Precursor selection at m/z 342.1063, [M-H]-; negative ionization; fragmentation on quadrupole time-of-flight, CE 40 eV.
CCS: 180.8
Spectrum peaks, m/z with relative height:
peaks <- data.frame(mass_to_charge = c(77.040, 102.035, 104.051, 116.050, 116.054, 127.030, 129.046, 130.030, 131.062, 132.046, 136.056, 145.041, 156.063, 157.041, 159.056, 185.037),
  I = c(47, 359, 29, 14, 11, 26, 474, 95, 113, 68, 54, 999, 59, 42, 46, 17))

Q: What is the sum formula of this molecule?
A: C18H15F2N3O2
Q: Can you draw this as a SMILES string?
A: CC(F)(F)c1cccc(NC(=O)Cn2ncc(=O)c3ccccc32)c1
